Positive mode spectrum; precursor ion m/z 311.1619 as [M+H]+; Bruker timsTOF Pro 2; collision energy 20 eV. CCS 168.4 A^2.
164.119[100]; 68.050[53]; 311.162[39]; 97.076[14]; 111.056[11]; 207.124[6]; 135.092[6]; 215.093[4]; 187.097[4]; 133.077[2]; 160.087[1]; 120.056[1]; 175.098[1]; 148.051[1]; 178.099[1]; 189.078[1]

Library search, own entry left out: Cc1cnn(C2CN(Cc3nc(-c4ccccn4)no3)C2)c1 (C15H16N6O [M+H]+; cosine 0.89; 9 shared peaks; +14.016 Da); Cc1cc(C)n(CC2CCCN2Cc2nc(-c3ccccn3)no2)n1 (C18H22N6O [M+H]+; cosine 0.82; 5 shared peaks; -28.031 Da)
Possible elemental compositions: C16H18N6O (+1.3 ppm), C16H26N2S2 (+2.8 ppm), C10H20F2N6O3 (-6.0 ppm), C18H27ClS (+7.8 ppm); 31 CHNOPSFCl formulas within 10 ppm
Which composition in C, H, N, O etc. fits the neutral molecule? C16H18N6O
Q: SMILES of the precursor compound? Cc1cc(C)n(C2CN(Cc3nc(-c4ccccn4)no3)C2)n1
What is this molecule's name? 2-(5-{[3-(3,5-dimethyl-1H-pyrazol-1-yl)azetidin-1-yl]methyl}-1,2,4-oxadiazol-3-yl)pyridine
